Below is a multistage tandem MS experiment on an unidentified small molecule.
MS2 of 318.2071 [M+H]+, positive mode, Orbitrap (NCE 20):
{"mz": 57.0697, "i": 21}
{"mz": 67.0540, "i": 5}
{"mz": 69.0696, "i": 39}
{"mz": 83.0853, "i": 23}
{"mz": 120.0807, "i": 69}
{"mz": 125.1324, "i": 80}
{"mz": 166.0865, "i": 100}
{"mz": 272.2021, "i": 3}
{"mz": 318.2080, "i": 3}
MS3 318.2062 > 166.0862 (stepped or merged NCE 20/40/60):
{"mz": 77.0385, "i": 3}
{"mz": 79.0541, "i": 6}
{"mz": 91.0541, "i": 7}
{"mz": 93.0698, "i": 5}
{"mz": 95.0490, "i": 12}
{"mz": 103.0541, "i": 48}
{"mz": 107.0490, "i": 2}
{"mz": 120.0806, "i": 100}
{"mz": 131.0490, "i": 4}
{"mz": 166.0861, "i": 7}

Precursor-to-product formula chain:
C19H28NO3+ -(C10H16O)-> C9H12NO2+
Which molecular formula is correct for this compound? C19H27NO3. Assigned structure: CC(C)C1CCC(C(=O)NC(Cc2ccccc2)C(=O)O)CC1. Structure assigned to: nateglinide.
